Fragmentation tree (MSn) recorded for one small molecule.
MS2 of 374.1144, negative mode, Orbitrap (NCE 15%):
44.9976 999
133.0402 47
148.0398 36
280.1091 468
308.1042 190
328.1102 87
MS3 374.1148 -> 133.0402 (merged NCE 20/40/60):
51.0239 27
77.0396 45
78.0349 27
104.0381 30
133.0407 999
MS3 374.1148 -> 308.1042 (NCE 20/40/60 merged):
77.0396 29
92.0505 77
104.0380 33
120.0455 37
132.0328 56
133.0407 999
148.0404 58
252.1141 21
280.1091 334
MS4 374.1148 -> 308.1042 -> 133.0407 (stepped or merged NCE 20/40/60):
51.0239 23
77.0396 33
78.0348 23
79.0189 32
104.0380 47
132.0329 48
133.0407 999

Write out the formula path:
C18H17FN3O5- -(C11H12FNO4)-> C7H5N2O-
C18H17FN3O5- -(CH3FO2)-> C17H14N3O3- -(C10H9NO2)-> C7H5N2O-
Question: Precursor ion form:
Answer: [M+HCOO]-
Question: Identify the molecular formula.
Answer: C17H16FN3O3
Question: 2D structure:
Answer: O=C(COc1ccccc1F)NCCn1cc(-c2ccoc2)cn1
